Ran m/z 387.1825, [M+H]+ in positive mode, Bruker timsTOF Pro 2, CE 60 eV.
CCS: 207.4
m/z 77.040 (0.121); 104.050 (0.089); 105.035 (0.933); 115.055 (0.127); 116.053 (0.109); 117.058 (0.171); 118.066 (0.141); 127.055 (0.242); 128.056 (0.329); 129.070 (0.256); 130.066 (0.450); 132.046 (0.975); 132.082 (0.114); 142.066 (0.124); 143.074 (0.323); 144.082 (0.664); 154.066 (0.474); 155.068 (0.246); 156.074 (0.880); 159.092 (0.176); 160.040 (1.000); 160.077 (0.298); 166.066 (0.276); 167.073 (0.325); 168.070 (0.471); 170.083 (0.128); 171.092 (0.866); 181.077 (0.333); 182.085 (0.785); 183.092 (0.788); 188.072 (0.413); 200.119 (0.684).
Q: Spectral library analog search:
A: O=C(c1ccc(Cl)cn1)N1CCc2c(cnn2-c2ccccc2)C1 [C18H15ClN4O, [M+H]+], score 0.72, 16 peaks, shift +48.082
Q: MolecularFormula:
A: C23H22N4O2
Q: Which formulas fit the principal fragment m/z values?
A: 200.119 C12H14N3+; 183.092 C12H11N2+; 182.085 C12H10N2+; 171.092 C11H11N2+; 160.040 C9H6NO2+; 154.066 C11H8N+; 144.082 C10H10N+; 132.046 C8H6NO+
Q: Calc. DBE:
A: 15
Q: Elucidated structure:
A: CCOc1ccc2cc(C(=O)N3CCc4c(cnn4-c4ccccc4)C3)[nH]c2c1
Q: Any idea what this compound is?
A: 6-ethoxy-2-{1-phenyl-1H,4H,5H,6H,7H-pyrazolo[4,3-c]pyridine-5-carbonyl}-1H-indole
